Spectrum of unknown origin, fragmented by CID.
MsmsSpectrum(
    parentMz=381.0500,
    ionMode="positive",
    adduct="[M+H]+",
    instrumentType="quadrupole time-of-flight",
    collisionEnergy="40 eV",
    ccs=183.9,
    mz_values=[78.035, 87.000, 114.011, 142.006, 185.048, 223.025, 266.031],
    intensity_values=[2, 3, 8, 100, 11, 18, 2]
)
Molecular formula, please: C14H13Cl2F3N4O. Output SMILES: Cn1cc(Cl)cc1C(=O)NCCNc1ncc(C(F)(F)F)cc1Cl.
